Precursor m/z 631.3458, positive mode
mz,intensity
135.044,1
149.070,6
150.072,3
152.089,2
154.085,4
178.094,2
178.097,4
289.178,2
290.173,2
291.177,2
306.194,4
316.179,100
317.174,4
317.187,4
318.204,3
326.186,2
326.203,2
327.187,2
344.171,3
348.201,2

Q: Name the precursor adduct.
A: [2M+H]+
Q: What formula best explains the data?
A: C16H21N5O2
Q: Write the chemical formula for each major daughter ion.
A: 316.179 C16H22N5O2+, 178.097 C9H12N3O+, 149.070 C8H9N2O+
Q: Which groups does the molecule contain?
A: amide; pyridine; pyrazole
Q: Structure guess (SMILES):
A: CN(C)c1ccncc1C(=O)NCC1CCOC1c1cn[nH]c1
Q: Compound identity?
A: 4-(dimethylamino)-N-{[(2S,3R)-2-(1H-pyrazol-4-yl)oxolan-3-yl]methyl}pyridine-3-carboxamide
Q: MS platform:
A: Bruker timsTOF Pro 2
Q: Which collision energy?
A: 40 eV
Q: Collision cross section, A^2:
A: 248.4
